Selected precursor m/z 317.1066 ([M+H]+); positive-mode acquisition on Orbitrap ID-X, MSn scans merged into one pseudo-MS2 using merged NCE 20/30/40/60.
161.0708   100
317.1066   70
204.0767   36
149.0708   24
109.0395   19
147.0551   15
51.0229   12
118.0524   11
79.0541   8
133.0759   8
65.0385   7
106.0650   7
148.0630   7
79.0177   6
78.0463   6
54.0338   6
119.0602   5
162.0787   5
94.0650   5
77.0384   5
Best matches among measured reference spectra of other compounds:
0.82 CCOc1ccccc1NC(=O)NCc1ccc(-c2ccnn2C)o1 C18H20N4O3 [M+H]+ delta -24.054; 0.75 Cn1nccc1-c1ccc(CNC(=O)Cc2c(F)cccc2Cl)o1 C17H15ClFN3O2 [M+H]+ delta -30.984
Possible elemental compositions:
C15H16N4O2S (-0.2 ppm), C10H19F3N4S2 (-3.2 ppm), C10H11F3N8O (-4.6 ppm); 29 CHNOPSFCl formulas within 5 ppm
Provide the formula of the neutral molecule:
C15H16N4O2S
Identify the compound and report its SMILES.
Cn1nccc1-c1ccc(CNC(=O)NCc2cccs2)o1
